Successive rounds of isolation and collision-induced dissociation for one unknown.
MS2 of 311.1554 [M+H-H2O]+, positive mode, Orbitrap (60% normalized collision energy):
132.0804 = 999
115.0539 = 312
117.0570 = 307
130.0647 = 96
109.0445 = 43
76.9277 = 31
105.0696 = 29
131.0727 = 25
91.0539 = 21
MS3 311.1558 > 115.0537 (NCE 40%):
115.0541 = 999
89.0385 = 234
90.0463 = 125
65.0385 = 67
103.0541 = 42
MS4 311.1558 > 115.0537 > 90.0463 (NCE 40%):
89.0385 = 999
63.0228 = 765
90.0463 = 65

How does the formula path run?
C19H20FN2O+ -(C10H13FN2O)-> C9H7+ -(C2H)-> C7H6+
FORMULA: C19H21FN2O2
SMILES: CC(Cc1ccccc1F)NC(=O)NC1Cc2ccccc2C1O
